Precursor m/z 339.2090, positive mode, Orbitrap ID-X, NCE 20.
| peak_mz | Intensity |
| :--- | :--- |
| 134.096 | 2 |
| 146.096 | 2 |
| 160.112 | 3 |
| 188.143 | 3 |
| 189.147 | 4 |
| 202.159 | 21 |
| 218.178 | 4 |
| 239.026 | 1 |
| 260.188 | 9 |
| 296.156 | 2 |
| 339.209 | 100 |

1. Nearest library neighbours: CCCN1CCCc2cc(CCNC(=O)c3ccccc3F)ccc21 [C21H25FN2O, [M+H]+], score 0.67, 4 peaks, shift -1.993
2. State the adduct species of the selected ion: [M+H]+
3. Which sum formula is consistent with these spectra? C18H30N2O2S
4. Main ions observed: 218.178 C14H22N2+; 202.159 C14H20N+
5. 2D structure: CCCN1CCCc2cc(CCNS(=O)(=O)CC(C)C)ccc21
